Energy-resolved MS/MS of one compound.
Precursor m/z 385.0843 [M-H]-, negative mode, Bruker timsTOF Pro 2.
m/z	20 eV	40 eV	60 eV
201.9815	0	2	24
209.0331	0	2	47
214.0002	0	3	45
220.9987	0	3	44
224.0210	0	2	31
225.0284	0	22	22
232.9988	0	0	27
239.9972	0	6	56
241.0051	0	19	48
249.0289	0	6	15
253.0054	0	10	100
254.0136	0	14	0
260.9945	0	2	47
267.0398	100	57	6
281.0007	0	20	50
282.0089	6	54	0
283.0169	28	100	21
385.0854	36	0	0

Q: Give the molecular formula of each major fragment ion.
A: 283.0169 C12H6F3N2OS-, 282.0089 C12H5F3N2OS-, 281.0007 C12H4F3N2OS-, 260.9945 C12H3F2N2OS-, 249.0289 C12H4F3N2O-, 241.0051 C10H4F3N2S-, 232.9988 C11H3F2N2S-, 209.0331 C10H4F3N2-
Q: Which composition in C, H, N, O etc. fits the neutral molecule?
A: C17H17F3N2O3S
Q: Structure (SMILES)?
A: Cc1ccc(-c2cc(C(F)(F)F)c(C#N)c(SCC(C)(CO)CO)n2)o1
